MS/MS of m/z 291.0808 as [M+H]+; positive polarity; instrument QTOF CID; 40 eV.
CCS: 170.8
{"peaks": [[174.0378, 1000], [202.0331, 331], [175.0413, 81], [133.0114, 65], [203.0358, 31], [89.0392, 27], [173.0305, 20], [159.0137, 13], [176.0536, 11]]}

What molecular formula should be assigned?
C14H14N2O3S
Output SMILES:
Cc1nc(-c2cccc(C(=O)NCCC(=O)O)c2)cs1
